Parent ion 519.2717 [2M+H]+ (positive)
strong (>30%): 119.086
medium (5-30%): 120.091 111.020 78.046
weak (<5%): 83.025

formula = C14H17N3O2
fragments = 119.086 C9H11+; 111.020 C4H3N2O2+; 83.025 C3H3N2O+
smiles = Cc1noc(C(=O)N(C)Cc2c(C)cccc2C)n1
instrument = Bruker timsTOF Pro 2
collision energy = 60 eV
ccs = 229.6
